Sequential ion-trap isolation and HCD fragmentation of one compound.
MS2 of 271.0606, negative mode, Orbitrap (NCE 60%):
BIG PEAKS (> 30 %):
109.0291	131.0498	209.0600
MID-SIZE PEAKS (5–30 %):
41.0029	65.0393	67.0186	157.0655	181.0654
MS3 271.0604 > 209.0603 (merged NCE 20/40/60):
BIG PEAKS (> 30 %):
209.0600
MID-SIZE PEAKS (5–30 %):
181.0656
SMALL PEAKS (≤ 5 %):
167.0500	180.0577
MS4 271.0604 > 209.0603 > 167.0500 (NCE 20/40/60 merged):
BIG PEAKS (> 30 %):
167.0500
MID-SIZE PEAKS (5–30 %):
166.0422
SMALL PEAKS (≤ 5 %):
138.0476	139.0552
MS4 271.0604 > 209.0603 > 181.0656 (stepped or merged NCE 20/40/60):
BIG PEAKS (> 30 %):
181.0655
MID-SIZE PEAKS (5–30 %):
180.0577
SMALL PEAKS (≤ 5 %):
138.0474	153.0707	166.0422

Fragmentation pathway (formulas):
C15H11O5- -(CH2O3)-> C14H9O2- -(C2H2O)-> C12H7O-
C15H11O5- -(CH2O3)-> C14H9O2- -(CO)-> C13H9O-
1. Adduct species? [M-H]-
2. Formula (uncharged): C15H12O5
3. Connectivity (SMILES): Cc1cc(O)c2c(c1)C(=O)OC2c1c(O)cccc1O
